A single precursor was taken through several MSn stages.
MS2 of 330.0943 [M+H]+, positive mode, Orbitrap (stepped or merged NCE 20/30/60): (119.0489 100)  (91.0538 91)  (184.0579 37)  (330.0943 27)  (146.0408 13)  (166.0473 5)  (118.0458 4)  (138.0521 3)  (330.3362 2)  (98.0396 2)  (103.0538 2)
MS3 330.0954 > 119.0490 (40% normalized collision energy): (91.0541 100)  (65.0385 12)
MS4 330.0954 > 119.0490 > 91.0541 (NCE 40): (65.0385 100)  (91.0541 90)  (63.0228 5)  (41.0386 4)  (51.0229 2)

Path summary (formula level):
C15H15F3NO4+ -(C7H8F3NO3)-> C8H7O+ -(CO)-> C7H7+
Formula	C15H14F3NO4
Smiles	O=C(C1COc2ccccc21)N1CCC(C(=O)O)(C(F)(F)F)C1
